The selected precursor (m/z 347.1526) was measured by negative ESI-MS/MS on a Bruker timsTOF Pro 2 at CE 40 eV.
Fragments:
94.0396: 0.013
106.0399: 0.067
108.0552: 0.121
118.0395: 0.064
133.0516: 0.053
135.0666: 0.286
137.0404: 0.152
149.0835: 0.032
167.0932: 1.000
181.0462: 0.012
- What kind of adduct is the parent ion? [M-H]-
- Composition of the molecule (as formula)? C17H21FN4O3
- Canonical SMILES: COc1ccc(CCC(=O)N2CC(OC)CC2c2ncn[nH]2)cc1F
